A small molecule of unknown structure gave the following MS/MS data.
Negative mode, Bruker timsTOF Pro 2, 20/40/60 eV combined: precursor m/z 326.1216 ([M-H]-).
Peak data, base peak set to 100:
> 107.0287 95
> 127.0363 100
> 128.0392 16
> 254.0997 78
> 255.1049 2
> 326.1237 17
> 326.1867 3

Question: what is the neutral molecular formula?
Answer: C16H19F2NO4
Question: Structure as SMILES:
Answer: Cc1cc(F)c(C(=O)N(CCC(=O)O)CC2CCCO2)cc1F
